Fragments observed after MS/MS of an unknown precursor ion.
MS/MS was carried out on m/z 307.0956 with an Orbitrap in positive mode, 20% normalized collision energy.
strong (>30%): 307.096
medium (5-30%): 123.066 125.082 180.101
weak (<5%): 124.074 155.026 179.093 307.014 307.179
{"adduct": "[M+H]+", "neutral_mass": "306.0884", "precursor_ion": "C14H16ClN4O2+", "fragments": "180.101 C8H12N4O+; 125.082 C5H9N4+; 123.066 C5H7N4+", "formula": "C14H15ClN4O2", "rdbe": "9", "groups": "amide, benzene ring, aryl chloride", "smiles": "CC(Oc1cccc(Cl)c1)C(=O)N1CCn2cnnc2C1", "name": "2-(3-CHLOROPHENOXY)-1-{5H,6H,7H,8H-[1,2,4]TRIAZOLO[4,3-A]PYRAZIN-7-YL}PROPAN-1-ONE"}
